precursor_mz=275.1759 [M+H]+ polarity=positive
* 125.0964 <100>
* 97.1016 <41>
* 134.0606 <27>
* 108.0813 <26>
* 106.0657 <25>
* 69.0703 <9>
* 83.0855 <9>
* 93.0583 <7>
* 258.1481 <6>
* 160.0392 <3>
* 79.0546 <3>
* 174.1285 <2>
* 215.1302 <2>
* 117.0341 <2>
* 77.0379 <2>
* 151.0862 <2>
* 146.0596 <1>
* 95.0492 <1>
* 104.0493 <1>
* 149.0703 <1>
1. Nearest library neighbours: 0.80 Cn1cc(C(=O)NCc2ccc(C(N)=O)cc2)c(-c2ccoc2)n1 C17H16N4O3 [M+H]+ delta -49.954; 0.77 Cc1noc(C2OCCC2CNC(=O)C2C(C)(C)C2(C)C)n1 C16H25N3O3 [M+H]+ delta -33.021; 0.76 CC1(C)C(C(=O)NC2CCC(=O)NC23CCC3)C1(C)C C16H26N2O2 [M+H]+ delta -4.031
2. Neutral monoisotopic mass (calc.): 274.1681
3. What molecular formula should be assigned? C16H22N2O2
4. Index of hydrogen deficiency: 7
5. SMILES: Cc1ccc(C(N)=O)cc1NC(=O)C1C(C)(C)C1(C)C
6. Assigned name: 4-methyl-3-(2,2,3,3-tetramethylcyclopropaneamido)benzamide
7. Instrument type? Bruker timsTOF Pro 2
8. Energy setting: 40 eV
9. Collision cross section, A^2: 174.2
